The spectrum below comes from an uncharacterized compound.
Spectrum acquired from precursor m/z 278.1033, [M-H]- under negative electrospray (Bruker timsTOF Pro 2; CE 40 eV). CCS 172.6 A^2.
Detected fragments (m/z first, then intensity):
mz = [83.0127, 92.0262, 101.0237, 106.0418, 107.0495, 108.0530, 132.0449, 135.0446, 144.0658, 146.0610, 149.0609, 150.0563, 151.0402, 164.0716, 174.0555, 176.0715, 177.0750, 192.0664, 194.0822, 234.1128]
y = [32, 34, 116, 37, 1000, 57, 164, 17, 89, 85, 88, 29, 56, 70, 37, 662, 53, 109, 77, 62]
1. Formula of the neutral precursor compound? C14H17NO5
2. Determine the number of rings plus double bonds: 7
3. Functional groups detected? carboxylic acid, amide, phenol, benzene ring, morpholine
4. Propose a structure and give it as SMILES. Cc1ccc(C(=O)N2CCOCC2CC(=O)O)c(O)c1
